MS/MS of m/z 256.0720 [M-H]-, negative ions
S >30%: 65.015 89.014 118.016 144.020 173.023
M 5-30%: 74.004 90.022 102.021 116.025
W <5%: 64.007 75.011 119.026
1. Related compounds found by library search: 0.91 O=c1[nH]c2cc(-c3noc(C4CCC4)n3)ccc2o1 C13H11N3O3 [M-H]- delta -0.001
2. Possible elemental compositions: C9H15F3NO2P (+0.1 ppm), C13H11N3O3 (-3.0 ppm), C13H14ClF2N (+3.9 ppm), C10H12FN3O4 (-7.4 ppm), C9H15N5S2 (+9.3 ppm); 21 CHNOPSFCl formulas within 10 ppm
3. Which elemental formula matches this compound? C13H11N3O3
4. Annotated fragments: 89.014 C5HN2-; 65.015 C3HN2-; 64.007 C3N2-
5. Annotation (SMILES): n1c(-c2ccc3oc(=O)[nH]c3c2)noc1C1CC1C
6. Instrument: Bruker timsTOF Pro 2
7. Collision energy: 60 eV
8. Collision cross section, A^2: 165.5
